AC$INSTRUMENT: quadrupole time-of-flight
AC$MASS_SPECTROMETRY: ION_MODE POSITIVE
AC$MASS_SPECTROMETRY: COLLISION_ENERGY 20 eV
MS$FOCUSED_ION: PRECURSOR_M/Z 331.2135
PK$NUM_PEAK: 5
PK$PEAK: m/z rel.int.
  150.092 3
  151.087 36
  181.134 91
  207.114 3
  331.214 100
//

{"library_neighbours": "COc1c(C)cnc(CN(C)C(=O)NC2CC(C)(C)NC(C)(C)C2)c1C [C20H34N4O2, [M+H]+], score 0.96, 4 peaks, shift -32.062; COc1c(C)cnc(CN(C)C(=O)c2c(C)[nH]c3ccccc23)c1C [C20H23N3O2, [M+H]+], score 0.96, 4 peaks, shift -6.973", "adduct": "[M+H]+", "neutral_mass": "330.2056", "candidate_formulas": "C13H29F3N4S (-0.8 ppm), C18H26N4O2 (+2.0 ppm), C18H34OS2 (+3.4 ppm), C17H30O6 (+6.0 ppm); 19 CHNOPSFCl formulas within 10 ppm", "formula": "C18H26N4O2", "fragments": "207.114 C11H15N2O2+; 181.134 C10H17N2O+; 151.087 C8H11N2O+", "rdbe": "8", "groups": "amide, methoxy, pyridine, pyrazole", "smiles": "COc1c(C)cnc(CN(C)C(=O)c2c[nH]nc2C(C)(C)C)c1C"}
